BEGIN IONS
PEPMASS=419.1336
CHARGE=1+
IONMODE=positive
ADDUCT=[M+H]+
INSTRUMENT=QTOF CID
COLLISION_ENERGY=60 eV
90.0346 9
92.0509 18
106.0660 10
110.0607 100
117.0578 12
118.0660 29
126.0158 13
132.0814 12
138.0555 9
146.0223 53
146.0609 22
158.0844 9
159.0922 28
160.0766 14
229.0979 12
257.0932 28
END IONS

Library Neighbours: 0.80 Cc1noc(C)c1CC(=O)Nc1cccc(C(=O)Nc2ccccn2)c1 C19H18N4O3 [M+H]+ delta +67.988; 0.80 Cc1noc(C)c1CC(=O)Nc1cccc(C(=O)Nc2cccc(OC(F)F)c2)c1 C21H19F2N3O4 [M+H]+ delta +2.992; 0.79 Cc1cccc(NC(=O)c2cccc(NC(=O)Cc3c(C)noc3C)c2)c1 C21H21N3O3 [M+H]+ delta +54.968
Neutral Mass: 418.1253
Formula: C20H17F3N4O3
Precursor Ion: C20H18F3N4O3+
Fragments: 257.0932 C14H13N2O3+; 146.0223 C6H3F3N+; 138.0555 C7H8NO2+
Smiles: Cc1noc(C)c1CC(=O)Nc1cccc(C(=O)Nc2cc(C(F)(F)F)ccn2)c1
Name: 3-[2-(3,5-dimethyl-1,2-oxazol-4-yl)acetamido]-N-[4-(trifluoromethyl)pyridin-2-yl]benzamide
